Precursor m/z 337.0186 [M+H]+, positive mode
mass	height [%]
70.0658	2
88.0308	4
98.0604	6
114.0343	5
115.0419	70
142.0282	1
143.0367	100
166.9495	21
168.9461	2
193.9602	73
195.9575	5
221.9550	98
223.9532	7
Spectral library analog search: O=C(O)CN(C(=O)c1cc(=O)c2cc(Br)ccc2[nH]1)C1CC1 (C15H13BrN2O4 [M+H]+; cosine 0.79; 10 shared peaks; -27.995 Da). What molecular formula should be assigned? C14H13BrN2O3. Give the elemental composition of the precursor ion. C14H14BrN2O3+. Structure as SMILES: O=C(O)C1CCN(C(=O)c2c[nH]c3ccc(Br)cc23)C1. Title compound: 1-(5-bromo-1H-indole-3-carbonyl)pyrrolidine-3-carboxylic acid. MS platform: Bruker timsTOF Pro 2. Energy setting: 60 eV. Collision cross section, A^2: 169.7.
